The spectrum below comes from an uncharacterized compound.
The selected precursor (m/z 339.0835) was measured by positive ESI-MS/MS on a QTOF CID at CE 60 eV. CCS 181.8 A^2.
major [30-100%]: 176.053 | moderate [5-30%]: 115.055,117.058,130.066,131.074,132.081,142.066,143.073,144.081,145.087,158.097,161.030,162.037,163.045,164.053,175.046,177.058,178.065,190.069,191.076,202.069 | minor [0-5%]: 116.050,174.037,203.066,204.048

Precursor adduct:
[M+H]+
From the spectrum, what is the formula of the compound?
C15H18N2O3S2
Which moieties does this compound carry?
amide, sulfone, pyridine, thiophene
What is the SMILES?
Cc1cc(C)c2c(C)c(C(=O)N3CCS(=O)(=O)CC3)sc2n1
